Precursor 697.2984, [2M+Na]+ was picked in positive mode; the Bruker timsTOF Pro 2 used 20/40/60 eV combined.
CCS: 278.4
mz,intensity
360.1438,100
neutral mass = 337.1539
formula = C18H19N5O2
fragments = 360.1438 C18H19N5NaO2+
